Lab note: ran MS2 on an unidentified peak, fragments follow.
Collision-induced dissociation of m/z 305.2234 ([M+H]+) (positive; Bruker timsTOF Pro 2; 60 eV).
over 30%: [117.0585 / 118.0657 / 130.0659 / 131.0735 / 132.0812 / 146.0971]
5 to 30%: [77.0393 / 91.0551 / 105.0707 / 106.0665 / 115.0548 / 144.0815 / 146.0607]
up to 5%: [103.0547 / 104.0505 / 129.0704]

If [M+H]+ is correct, the neutral compound is 305.2234 - 1.0073 = 304.2161 Da.
Got 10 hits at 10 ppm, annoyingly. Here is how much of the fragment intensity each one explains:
C18H28N2O2 +3.4 ppm, 99%
C13H26F2N6 -8.5 ppm, 18%
C11H25FN8O +8.5 ppm, 30%
Going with C18H28N2O2 here - most fragments fit it, +3.4 ppm off, RDBE 6.
Annotated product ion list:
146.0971 C10H12N+, loss of C8H17NO2
132.0812 C9H10N+, loss of C9H19NO2
131.0735 C9H9N+, loss of C9H20NO2
130.0659 C9H8N+, loss of C9H21NO2
118.0657 C8H8N+, loss of C10H21NO2
117.0585 C8H7N+, loss of C10H22NO2
91.0551 C7H7+, loss of C11H22N2O2; benzyl/tropylium
Rough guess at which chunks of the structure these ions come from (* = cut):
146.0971 *C1CCN(C)c2ccccc21
131.0735 *C1CCN(*)c2ccccc21
130.0659 *C1CCN(*)c2ccccc21
118.0657 *CN(C)c1ccccc1*
Pretty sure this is CCC(NC(=O)C1CCN(C)c2ccccc21)C(O)C(C)C - formula checks out as C18H28N2O2.
